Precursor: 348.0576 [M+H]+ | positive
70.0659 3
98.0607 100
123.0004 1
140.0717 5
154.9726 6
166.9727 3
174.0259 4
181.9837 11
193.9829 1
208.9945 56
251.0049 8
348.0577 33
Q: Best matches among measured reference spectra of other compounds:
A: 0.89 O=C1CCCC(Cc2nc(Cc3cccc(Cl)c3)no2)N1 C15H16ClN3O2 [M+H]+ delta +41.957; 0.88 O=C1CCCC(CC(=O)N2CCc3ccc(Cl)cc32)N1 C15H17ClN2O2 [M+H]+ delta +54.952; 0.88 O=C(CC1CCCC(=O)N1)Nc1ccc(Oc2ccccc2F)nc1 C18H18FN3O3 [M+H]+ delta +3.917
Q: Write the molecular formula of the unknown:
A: C16H14ClN3O2S
Q: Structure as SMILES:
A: c1(-c2sc3ccccc3c2Cl)noc(CC2CCCC(=O)N2)n1
Q: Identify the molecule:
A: 6-{[3-(3-chloro-1-benzothiophen-2-yl)-1,2,4-oxadiazol-5-yl]methyl}piperidin-2-one
Q: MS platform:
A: Bruker timsTOF Pro 2
Q: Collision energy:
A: 20/40/60 eV combined
Q: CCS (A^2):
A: 179.6
